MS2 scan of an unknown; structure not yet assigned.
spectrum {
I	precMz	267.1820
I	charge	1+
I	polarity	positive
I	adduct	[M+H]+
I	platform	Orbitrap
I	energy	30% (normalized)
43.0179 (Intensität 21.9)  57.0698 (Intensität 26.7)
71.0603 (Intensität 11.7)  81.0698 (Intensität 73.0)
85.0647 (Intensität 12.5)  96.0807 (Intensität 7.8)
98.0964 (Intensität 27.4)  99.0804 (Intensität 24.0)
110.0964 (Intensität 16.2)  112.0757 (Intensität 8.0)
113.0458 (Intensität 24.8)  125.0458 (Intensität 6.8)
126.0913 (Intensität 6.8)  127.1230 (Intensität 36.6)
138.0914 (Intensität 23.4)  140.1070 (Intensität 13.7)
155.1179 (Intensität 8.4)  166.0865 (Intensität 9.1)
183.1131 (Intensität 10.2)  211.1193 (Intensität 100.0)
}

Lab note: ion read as [M+H]+, so M = 267.1820 - 1.0073 = 266.1747 Da.
Only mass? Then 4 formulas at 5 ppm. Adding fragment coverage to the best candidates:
C13H22N4O2 +1.7 ppm, 100%
C10H23FN4O3 -2.6 ppm, 34%
C11H27N2O3P -4.5 ppm, 34%
Of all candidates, C13H22N4O2 explains the product ions best (+1.7 ppm, RDBE 5).
Working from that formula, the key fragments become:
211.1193 C9H15N4O2+, loss of butene (C4H8)
113.0458 C3H5N4O+, loss of C10H18O
99.0804 C6H11O+, loss of C7H12N4O
98.0964 C6H12N+, loss of C7H11N3O2
81.0698 C6H9+, loss of C7H14N4O2
57.0698 C4H9+, loss of C9H14N4O2; butyl cation
43.0179 C2H3O+, loss of C11H20N4O
Matched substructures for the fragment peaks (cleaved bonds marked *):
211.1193 *n1cc(C(=O)NCC2CCCCO2)nn1
113.0458 *NC(=O)c1cn(*)nn1
99.0804 *CC1CCCCO1
57.0698 *C(C)(C)C
Match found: C13H22N4O2 / CC(C)(C)n1cc(C(=O)NCC2CCCCO2)nn1
